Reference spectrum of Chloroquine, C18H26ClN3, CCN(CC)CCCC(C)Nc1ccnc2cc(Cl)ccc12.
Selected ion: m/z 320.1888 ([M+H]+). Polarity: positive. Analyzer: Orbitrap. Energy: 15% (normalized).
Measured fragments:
320.1888  100 <C18H27ClN3+>; 247.0998  68 <C14H16ClN2+>; 142.1590  21 <C9H20N+>; 164.0261  3 <C9H7ClN+>
